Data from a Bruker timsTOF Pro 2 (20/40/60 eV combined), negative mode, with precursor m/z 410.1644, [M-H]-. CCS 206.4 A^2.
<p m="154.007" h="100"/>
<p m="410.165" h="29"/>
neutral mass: 411.1714
formula: C23H26ClN3O2
smiles: C(=CCN1CCN(C(=O)CCNC(=O)c2ccc(Cl)cc2)CC1)c1ccccc1
name: 4-chloro-N-{3-oxo-3-[4-(3-phenylprop-2-en-1-yl)piperazin-1-yl]propyl}benzamide
